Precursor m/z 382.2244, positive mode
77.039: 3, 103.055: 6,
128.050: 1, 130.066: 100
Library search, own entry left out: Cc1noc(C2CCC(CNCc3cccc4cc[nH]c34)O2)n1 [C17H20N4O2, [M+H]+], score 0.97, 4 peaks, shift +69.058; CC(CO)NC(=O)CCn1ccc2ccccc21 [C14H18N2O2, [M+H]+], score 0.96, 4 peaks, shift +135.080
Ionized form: [M+H]+
What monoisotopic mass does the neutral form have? 381.2165
Top-ranked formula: C21H27N5O2
Candidate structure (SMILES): COCCN1C(=O)CC(CNCc2cccc3[nH]ccc23)C1c1cnn(C)c1
Instrument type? Bruker timsTOF Pro 2
CE: 60 eV
Collision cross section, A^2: 192.1
